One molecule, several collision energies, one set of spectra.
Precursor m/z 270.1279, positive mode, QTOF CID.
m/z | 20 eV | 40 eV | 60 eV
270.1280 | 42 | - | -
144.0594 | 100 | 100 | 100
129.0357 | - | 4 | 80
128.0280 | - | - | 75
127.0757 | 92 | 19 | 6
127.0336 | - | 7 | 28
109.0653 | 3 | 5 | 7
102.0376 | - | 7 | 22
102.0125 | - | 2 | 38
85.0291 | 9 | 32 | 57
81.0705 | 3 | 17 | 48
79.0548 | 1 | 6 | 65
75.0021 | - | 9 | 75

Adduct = [M+H]+
Fragments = 144.0594 C5H10N3S+, 128.0280 C4H6N3S+, 127.0757 C7H11O2+, 127.0336 C5H7N2S+, 102.0125 C2H4N3S+, 85.0291 C4H5O2+, 81.0705 C6H9+, 79.0548 C6H7+
Formula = C12H19N3O2S
Smiles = CC(C)c1nnc(NC(=O)CCC2CCCO2)s1
Name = 3-(oxolan-2-yl)-N-[5-(propan-2-yl)-1,3,4-thiadiazol-2-yl]propanamide
